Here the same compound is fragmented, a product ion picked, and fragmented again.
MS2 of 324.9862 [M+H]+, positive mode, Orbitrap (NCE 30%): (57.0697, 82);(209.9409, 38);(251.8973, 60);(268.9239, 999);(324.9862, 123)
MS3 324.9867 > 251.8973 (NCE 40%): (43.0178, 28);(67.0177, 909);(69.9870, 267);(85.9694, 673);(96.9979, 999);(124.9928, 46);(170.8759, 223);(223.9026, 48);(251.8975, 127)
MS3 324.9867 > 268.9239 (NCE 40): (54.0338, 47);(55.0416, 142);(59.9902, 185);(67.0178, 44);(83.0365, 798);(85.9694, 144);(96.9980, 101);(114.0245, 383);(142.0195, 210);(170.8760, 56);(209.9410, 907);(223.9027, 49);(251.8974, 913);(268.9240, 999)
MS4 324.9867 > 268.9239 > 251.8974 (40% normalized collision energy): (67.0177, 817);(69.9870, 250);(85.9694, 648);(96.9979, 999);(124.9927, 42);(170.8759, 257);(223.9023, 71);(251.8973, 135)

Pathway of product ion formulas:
C9H14IN2OS+ -(C4H11N)-> C5H3INOS+
C9H14IN2OS+ -(C4H8)-> C5H6IN2OS+ -(H3N)-> C5H3INOS+
Question: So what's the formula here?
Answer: C9H13IN2OS
Question: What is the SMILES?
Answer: CCCCSc1nc(=O)c(I)c(C)[nH]1
